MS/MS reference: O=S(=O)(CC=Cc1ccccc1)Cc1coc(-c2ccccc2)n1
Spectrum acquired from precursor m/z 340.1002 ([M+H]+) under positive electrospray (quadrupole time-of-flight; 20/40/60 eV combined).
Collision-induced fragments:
91.0543 (rel. 0.15)
115.0544 (rel. 0.32)
117.0702 (rel. 1.00)
CCS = 175.7
